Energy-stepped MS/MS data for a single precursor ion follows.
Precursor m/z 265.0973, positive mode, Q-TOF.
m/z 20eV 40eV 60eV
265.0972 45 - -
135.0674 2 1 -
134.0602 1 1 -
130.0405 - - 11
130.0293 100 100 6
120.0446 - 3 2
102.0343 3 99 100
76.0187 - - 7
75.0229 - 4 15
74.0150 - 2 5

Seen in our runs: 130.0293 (C8H4NO+) tops the low-energy scan, 102.0343 (C7H4N+) tops the high-energy scan.
Q: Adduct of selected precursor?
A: [M+H]+
Q: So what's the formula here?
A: C16H12N2O2
Q: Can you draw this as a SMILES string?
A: N#Cc1cccc(C(=O)N2CCOc3ccccc32)c1
Q: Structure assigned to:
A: 3-(3,4-dihydro-2H-1,4-benzoxazine-4-carbonyl)benzonitrile
